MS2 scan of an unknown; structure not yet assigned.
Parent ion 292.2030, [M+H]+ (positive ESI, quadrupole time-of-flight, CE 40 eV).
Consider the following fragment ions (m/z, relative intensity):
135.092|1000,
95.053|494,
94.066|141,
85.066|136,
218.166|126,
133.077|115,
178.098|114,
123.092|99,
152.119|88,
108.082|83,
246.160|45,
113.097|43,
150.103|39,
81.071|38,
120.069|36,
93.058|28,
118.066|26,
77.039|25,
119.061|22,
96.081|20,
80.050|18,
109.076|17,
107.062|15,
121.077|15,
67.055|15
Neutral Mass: 291.1947
Precursor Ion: C16H26N3O2+
Fragments: 218.166 C13H20N3+, 178.098 C9H12N3O+, 152.119 C8H14N3+, 135.092 C8H11N2+, 133.077 C8H9N2+, 123.092 C7H11N2+, 94.066 C6H8N+, 85.066 C5H9O+
Formula: C16H25N3O2
Rdbe: 6
Groups: amide, pyrrolidine, pyrazole
Smiles: CCOC1(C(=O)N2CCC(c3cnn(C)c3)C2)CCCC1
